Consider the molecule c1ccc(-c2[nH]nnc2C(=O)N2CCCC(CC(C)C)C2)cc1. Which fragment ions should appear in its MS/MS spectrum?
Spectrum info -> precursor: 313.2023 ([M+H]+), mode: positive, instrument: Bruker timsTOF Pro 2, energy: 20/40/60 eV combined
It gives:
89.038 22
104.050 18
142.160 13
146.060 17
172.051 91
268.169 17
285.196 40
313.203 100
